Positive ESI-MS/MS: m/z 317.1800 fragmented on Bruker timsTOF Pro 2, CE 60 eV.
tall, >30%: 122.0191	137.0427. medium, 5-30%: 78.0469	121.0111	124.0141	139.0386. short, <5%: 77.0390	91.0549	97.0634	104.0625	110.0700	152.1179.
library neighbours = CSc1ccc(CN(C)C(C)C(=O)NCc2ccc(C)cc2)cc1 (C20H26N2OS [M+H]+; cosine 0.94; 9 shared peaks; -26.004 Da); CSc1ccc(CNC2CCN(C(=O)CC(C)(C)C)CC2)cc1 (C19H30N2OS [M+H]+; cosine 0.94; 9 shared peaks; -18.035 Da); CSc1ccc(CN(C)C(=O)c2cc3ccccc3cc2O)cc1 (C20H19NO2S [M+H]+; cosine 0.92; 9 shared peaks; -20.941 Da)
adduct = [M+H]+
candidate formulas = C17H24N4S (+1.8 ppm), C11H26F2N4O2S (-5.5 ppm), C16H28O4S (+6.0 ppm); 22 CHNOPSFCl formulas within 10 ppm
formula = C17H24N4S
fragments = 137.0427 C8H9S+, 122.0191 C7H6S+, 121.0111 C7H5S+
groups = secondary amine, thioether, benzene ring
smiles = CSc1ccc(CNCCc2nnc3n2CCCCC3)cc1
